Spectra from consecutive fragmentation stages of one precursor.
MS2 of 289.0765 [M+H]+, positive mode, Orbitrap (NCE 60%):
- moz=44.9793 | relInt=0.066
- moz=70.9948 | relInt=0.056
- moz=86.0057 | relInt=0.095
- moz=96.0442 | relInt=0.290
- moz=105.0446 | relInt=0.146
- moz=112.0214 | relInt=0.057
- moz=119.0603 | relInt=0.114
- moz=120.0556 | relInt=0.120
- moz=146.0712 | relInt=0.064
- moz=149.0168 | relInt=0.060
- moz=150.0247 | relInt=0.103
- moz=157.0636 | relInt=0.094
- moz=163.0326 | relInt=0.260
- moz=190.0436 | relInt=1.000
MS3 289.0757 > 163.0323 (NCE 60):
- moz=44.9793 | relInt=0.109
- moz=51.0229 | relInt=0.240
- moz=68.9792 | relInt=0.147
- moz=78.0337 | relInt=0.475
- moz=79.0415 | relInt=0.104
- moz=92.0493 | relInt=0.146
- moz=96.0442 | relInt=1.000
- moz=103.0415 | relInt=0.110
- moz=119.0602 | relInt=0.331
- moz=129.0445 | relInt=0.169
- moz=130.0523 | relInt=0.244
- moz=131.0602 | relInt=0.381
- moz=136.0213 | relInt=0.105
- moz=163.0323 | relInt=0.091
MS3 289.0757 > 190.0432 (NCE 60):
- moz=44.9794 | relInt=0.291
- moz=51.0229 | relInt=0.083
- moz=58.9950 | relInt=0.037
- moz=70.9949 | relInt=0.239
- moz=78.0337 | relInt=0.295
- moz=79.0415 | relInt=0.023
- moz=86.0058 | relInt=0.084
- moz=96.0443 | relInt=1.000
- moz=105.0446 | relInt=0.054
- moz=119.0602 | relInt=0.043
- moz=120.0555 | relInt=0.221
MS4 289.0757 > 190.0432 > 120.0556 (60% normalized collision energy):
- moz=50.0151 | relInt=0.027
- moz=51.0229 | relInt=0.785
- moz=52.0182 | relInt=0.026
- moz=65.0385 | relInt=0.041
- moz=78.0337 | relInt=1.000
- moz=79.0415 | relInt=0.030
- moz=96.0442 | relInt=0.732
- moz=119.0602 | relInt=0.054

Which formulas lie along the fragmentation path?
C13H13N4O2S+ -(C4H5NO2)-> C9H8N3S+
MolecularFormula: C13H12N4O2S. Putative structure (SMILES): O=C1CCC(=O)N1Cc1csc(Nc2ccccn2)n1.
